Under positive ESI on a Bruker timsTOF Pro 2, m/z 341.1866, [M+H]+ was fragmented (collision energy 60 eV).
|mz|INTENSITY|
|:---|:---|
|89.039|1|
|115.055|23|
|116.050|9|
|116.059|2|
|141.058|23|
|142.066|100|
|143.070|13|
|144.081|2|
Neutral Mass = 340.1787
Precursor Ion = C20H25N2O3+
Fragments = 142.066 C10H8N+, 141.058 C10H7N+, 116.050 C8H6N+, 115.055 C9H7+
Formula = C20H24N2O3
Rdbe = 10
Groups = carboxylic acid; tertiary amine; benzene ring; pyridine; piperidine
Smiles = O1CCC(C(=O)O)C1C1CCN(Cc2ccc3ncccc3c2)CC1
